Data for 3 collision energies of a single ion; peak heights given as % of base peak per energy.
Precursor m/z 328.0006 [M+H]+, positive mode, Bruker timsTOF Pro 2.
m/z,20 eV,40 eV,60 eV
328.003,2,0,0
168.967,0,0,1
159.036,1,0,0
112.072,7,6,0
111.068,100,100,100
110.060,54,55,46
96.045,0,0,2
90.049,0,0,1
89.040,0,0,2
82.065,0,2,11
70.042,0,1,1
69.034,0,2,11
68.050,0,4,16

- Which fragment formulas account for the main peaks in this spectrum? 111.068 C6H9NO+; 110.060 C6H8NO+; 82.065 C5H8N+; 68.050 C4H6N+
- Formula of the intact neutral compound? C13H14BrNO2S
- Which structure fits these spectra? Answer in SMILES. Cc1nc(CS(=O)Cc2cccc(Br)c2)oc1C
